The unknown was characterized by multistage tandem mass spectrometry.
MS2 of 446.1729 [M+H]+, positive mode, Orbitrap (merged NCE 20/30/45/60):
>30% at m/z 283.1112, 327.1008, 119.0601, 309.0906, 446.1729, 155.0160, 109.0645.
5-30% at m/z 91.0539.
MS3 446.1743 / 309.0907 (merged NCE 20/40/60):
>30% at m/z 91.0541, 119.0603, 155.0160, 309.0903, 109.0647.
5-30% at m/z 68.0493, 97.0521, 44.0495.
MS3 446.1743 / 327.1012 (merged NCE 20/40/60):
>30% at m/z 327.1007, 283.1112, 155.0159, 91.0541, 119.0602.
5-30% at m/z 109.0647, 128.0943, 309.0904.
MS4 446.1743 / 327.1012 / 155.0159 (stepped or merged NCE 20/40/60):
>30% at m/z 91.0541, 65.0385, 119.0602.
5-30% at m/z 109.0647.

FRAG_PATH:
C22H28N3O5S+, minus C8H11NO gives C14H17N2O4S+
Assigned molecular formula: C22H27N3O5S
Inferred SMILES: c1ccc(OCC)c(NC(=O)N2CC3CN(S(=O)(=O)c4ccc(C)cc4)CC(C2)O3)c1
